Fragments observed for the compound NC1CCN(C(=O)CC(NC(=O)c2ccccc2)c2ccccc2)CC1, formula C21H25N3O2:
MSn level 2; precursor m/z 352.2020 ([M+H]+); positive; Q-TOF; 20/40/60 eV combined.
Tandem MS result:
105.035 100 "C7H5O+"; 252.103 87 "C16H14NO2+"; 131.050 79 "C9H7O+"; 210.092 76 "C14H12NO+"; 352.203 47 "C21H26N3O2+"; 101.108 47 "C5H13N2+"; 99.056 36 "C4H7N2O+"; 103.055 35 "C8H7+"; 127.087 34 "C6H11N2O+"; 231.150 33 "C14H19N2O+"
84.082 28 "C5H10N+"; 77.040 22 "C6H5+"
